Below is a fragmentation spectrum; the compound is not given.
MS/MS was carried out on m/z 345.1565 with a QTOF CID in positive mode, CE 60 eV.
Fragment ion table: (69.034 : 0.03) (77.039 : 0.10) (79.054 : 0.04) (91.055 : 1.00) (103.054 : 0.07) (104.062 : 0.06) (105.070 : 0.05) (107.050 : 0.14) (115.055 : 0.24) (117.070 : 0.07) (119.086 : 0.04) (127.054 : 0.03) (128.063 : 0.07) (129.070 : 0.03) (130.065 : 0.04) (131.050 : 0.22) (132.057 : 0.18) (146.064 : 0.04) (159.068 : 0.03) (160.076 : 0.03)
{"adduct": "[M+H]+", "formula": "C17H20N4O4", "groups": "amide; alcohol; methoxy; benzene ring", "name": "1-[(3R,4S)-4-hydroxyoxolan-3-yl]-N-[1-(2-methoxyphenyl)cyclopropyl]-1H-1,2,3-triazole-4-carboxamide", "smiles": "COc1ccccc1C1(NC(=O)c2cn(C3COCC3O)nn2)CC1"}
